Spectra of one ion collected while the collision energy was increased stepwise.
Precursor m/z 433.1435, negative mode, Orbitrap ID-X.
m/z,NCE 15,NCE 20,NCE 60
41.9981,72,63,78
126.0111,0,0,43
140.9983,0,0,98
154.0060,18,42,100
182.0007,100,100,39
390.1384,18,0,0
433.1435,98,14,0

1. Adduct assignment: [M-H]-
2. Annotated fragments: 390.1384 C20H22ClFN3O2-, 41.9981 CNO-
3. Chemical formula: C21H24ClFN4O3
4. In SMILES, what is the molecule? CC1CN(Cc2ccc(F)cc2)CCN1C(=O)COc1ccc(Cl)cc1NC(N)=O
